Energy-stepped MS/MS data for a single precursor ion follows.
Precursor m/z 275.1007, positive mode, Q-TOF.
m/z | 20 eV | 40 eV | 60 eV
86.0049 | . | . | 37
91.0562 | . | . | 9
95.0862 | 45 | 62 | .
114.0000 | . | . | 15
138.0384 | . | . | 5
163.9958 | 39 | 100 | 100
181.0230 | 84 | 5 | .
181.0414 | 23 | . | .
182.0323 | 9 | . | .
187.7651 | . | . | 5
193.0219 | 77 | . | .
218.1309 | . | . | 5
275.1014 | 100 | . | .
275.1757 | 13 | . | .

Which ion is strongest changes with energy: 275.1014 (C12H14F3N2O2+) at the low end, 163.9958 (C5HF3NO2+) at the high end.
What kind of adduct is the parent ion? [M+H-NH3]+
Assign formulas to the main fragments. 193.0219 C6H4F3N2O2+, 181.0230 C5H4F3N2O2+, 163.9958 C5HF3NO2+, 95.0862 C7H11+
MolecularFormula: C12H16F3N3O2
Give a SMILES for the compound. NC1(CNC(=O)c2ncoc2C(F)(F)F)CCCCC1
